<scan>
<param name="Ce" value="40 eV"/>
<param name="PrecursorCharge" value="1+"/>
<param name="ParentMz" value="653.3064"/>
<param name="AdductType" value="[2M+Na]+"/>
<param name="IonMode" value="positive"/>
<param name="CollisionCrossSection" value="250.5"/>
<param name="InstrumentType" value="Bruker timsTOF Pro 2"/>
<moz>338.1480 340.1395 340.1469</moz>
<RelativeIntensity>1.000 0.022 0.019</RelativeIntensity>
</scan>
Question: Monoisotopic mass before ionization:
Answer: 315.1583
Question: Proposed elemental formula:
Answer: C17H21N3O3
Question: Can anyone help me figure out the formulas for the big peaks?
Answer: 338.1480 C17H21N3NaO3+
